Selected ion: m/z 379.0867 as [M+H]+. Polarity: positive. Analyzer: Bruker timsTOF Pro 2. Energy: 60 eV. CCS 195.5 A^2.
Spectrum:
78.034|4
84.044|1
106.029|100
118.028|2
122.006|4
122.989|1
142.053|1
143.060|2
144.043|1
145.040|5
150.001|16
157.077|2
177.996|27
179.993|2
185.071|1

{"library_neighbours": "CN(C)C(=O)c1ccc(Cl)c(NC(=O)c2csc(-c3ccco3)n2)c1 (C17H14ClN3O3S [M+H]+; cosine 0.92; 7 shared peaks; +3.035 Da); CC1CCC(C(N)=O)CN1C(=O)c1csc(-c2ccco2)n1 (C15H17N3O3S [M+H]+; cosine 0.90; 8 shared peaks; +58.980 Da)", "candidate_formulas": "C19H14N4O3S (+2.0 ppm), C22H10F4N2 (+3.7 ppm), C13H18F4O6S (+9.0 ppm); 165 CHNOPSFCl formulas within 10 ppm", "formula": "C19H14N4O3S", "fragments": "177.996 C8H4NO2S+, 150.001 C7H4NOS+, 122.006 C6H4NS+", "smiles": "Cc1cc(=O)[nH]c(-c2cccc(NC(=O)c3csc(-c4ccco4)n3)c2)n1"}
